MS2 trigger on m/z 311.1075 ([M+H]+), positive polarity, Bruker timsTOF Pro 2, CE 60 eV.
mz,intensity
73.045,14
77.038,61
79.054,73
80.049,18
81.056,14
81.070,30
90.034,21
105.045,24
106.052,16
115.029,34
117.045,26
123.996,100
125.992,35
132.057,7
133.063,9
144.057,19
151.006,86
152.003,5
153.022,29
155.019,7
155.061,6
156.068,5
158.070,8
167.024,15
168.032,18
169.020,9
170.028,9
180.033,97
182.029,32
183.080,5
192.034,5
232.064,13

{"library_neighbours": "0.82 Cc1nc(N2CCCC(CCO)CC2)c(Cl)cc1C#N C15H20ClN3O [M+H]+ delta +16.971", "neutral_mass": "310.0997", "candidate_formulas": "C16H20Cl2N2 (-0.4 ppm), C10H17F2N4O3P (-1.3 ppm), C14H16ClFN4O (+1.8 ppm); 54 CHNOPSFCl formulas within 10 ppm", "formula": "C14H16ClFN4O", "smiles": "Cc1nc(N2CCC(C(F)C(N)=O)CC2)c(Cl)cc1C#N", "name": "2-[1-(3-chloro-5-cyano-6-methylpyridin-2-yl)piperidin-4-yl]-2-fluoroacetamide"}
